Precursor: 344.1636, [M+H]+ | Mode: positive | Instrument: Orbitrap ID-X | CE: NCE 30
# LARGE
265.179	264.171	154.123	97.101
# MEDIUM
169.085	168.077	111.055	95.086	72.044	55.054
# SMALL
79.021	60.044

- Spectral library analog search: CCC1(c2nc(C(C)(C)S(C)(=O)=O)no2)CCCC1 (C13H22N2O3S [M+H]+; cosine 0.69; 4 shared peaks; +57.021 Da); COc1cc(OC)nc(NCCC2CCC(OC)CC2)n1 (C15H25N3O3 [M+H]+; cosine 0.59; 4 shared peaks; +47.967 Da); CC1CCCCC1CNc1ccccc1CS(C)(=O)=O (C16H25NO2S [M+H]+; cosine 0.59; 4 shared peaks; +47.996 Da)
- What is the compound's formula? C15H25N3O4S
- In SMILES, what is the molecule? CN(CC1CCCCC1)C(=O)c1nnc(C(C)(C)S(C)(=O)=O)o1
